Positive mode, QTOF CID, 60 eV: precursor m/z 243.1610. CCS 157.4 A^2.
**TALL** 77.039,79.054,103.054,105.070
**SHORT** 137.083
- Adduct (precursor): [M+H]+
- Formulas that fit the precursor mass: C14H18N4 (+2.4 ppm), C8H20F2N4O2 (-7.1 ppm), C13H22O4 (+7.9 ppm); 5 CHNOPSFCl formulas within 10 ppm
- Formula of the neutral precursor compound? C14H18N4
- Which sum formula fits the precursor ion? C14H19N4+
- Assign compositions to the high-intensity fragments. 105.070 C8H9+, 79.054 C6H7+, 77.039 C6H5+
- Which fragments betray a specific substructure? 77.039 = phenyl
- SMILES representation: Cc1cccc(CNc2nnc3n2CCCC3)c1
